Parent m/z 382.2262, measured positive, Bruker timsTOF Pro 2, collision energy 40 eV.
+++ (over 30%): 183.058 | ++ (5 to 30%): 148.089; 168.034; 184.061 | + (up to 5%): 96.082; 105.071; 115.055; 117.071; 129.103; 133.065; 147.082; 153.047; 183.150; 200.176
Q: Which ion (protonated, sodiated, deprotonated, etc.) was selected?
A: [M+H]+
Q: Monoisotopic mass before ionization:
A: 381.2183
Q: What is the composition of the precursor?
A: C20H33ClN3O2+
Q: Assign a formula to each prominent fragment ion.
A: 183.150 C10H19N2O+, 183.058 C10H12ClO+, 117.071 C9H9+, 96.082 C6H10N+
Q: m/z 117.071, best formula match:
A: C9H9+
Q: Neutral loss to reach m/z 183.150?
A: C10H14ClNO
Q: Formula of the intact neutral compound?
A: C20H32ClN3O2
Q: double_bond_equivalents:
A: 6
Q: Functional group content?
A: amide, methoxy, secondary amine, tertiary amine, benzene ring, piperidine, aryl chloride
Q: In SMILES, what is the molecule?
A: CCCNC(=O)CN1CCC(NC(C)c2cc(C)c(OC)c(Cl)c2)CC1
